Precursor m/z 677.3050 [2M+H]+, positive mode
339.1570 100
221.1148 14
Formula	C17H18N6O2
Smiles	O=C(Cc1ccccc1)N1CCN(c2nc(=O)c3cn[nH]c3[nH]2)CC1
Instrument	Bruker timsTOF Pro 2
Collision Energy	40 eV
Ccs	243.8
